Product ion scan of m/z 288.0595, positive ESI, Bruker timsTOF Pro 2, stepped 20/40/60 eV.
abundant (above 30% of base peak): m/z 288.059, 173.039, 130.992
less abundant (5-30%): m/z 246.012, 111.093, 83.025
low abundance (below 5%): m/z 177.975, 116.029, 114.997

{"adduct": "[M+H]+", "formula": "C9H13N5O2S2", "fragments": "246.012 C6H8N5O2S2+; 173.039 C6H9N2O2S+; 130.992 C3H3N2O2S+", "smiles": "Cc1nnc(NS(=O)(=O)c2cnn(C(C)C)c2)s1"}
